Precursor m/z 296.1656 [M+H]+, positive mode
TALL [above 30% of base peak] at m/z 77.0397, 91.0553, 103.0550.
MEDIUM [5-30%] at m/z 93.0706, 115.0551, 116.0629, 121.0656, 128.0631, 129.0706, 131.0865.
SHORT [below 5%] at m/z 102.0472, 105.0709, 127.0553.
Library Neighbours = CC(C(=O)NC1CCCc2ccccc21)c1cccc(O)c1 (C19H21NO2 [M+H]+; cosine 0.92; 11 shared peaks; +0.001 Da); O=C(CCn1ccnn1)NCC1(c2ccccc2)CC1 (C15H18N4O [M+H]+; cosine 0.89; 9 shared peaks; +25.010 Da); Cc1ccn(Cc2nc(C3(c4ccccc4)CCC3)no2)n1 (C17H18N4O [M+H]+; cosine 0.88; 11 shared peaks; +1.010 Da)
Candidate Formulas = C11H23ClFN5O (+2.7 ppm), C19H21NO2 (+3.7 ppm), C9H19F2N7O2 (+5.1 ppm), C11H25N3O4S (+5.9 ppm), C12H18FN7O (+8.9 ppm); 17 CHNOPSFCl formulas within 10 ppm
Formula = C19H21NO2
Fragments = 121.0656 C8H9O+, 116.0629 C9H8+, 103.0550 C8H7+, 91.0553 C7H7+, 77.0397 C6H5+
Diagnostic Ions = 91.0553 = benzyl/tropylium; 77.0397 = phenyl
Rdbe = 10
Name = 2-(3-hydroxyphenyl)-1-(2-phenylpyrrolidin-1-yl)propan-1-one
Smiles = CC(C(=O)N1CCCC1c1ccccc1)c1cccc(O)c1
Instrument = Bruker timsTOF Pro 2
Collision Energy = 60 eV
Ccs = 169.9
